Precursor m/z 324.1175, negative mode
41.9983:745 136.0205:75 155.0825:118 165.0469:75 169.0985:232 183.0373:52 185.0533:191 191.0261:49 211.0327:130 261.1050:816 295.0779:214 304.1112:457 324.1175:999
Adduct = [M-H]-
Candidate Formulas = C8H17F2N9OS (+0.9 ppm), C10H23N5O3S2 (+1.7 ppm), C15H17F2N3O3 (+3.0 ppm), C12H22Cl2FN5 (+3.5 ppm); 22 CHNOPSFCl formulas within 5 ppm
Formula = C15H17F2N3O3
Neutral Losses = FH (hydrogen fluoride) to 304.1112
Groups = amide; imide; urea; benzene ring; aryl fluoride
Smiles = CCC1(CC)NC(=O)N(CC(=O)Nc2ccc(F)cc2F)C1=O
Instrument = Orbitrap ID-X
Collision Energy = NCE 30%
